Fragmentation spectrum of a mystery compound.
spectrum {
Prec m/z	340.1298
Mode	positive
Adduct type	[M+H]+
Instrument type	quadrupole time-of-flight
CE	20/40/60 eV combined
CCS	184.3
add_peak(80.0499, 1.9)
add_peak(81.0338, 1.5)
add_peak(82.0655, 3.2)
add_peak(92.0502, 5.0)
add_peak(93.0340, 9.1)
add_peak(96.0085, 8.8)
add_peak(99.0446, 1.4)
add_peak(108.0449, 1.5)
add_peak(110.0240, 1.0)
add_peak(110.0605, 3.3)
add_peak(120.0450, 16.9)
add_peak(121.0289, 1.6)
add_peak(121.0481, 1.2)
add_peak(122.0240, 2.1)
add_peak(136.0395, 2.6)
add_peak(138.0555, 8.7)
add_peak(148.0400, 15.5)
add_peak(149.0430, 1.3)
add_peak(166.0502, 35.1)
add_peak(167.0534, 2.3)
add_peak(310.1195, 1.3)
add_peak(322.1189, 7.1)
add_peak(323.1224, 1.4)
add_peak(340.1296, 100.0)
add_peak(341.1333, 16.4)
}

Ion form [M+H]+; neutral M computed as 340.1298 - 1.0073 = 339.1225.
Got 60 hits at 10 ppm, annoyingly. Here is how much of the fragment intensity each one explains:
C11H17N9O2S -0.2 ppm, 88%
C15H18FN3O5 -1.5 ppm, 88%
C18H17N3O4 +1.8 ppm, 87%
C12H18N7O3P +4.9 ppm, 87%
Tied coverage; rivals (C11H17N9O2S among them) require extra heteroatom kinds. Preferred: C18H17N3O4, +1.8 ppm, RDBE 12.
Going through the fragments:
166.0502 C8H8NO3+, loss of C10H10N2O
148.0400 C8H6NO2+, loss of C10H12N2O2
120.0450 C7H6NO+, loss of C11H12N2O3
96.0085 C4H2NO2+, loss of C14H16N2O2
93.0340 C6H5O+, loss of C12H13N3O3
Substructures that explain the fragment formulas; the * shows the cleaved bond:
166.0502 *C(=O)c1ncoc1C1CCCO1
120.0450 *Oc1ccc(C#N)cc1
96.0085 *C(=O)c1ncoc1*
93.0340 *Oc1ccc(*)cc1
Matched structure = 4-({1-[5-(oxolan-2-yl)-1,3-oxazole-4-carbonyl]azetidin-3-yl}oxy)benzonitrile, C18H17N3O4, N#Cc1ccc(OC2CN(C(=O)c3ncoc3C3CCCO3)C2)cc1
